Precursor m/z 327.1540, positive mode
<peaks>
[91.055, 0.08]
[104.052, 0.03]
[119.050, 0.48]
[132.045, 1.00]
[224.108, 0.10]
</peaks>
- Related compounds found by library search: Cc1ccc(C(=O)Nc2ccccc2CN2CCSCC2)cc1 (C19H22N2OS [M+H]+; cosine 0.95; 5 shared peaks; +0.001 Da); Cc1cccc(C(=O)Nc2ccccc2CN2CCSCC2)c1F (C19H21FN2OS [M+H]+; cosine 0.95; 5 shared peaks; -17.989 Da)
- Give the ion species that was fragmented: [M+NH4]+
- Molecular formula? C15H19NO6
- Precursor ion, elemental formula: C15H23N2O6+
- What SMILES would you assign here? COc1cccc(OC)c1CC(=O)N1CCOC(C(=O)O)C1
- Which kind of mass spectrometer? Bruker timsTOF Pro 2
- Collision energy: 40 eV
